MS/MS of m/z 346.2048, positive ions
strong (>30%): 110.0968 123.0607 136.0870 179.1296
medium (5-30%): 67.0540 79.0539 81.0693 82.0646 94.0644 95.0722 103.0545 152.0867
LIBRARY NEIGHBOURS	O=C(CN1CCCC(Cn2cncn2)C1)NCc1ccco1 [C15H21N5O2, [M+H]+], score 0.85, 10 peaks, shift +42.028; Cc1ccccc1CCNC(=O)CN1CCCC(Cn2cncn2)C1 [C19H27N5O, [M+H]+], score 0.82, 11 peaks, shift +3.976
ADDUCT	[M+H]+
CANDIDATE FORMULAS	C18H24FN5O (+3.0 ppm), C14H30ClF2N3O2 (-5.6 ppm), C21H23N5 (+6.3 ppm); 25 CHNOPSFCl formulas within 10 ppm
FORMULA	C18H24FN5O
FRAGMENTS	136.0870 C7H10N3+; 123.0607 C8H8F+; 110.0968 C7H12N+
SMILES	c1cc(CCNC(=O)CN2CCCC(Cn3cncn3)C2)ccc1F
INSTRUMENT	Bruker timsTOF Pro 2
COLLISION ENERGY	60 eV
CCS	179.9
